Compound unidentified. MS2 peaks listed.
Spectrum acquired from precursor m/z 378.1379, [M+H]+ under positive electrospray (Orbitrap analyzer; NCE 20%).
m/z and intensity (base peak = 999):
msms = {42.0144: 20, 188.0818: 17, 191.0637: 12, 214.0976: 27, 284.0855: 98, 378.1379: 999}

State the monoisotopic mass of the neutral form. 377.1310. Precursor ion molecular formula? C20H20N5OS+. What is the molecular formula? C20H19N5OS. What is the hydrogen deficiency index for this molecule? 14. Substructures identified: benzene ring, pyridine, piperazine, thiazole, pyrimidine. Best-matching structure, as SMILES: Cc1cccc2sc(N3CCN(c4cc(=O)n5ccccc5n4)CC3)nc12.
